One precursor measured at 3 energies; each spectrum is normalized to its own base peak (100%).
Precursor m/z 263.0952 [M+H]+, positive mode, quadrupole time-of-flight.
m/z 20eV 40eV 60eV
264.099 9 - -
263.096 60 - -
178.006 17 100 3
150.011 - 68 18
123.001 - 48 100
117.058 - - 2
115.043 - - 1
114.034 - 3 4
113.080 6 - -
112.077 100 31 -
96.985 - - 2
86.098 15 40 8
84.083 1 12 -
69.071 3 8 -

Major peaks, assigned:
178.006 C9H5ClNO+, 150.011 C8H5ClN+, 112.077 C6H10NO+, 86.098 C5H12N+, 84.083 C5H10N+
From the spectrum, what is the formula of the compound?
C14H15ClN2O
Please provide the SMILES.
O=C(c1cc2cc(Cl)ccc2[nH]1)N1CCCCC1
Molecule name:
5-chloro-2-(piperidine-1-carbonyl)-1H-indole
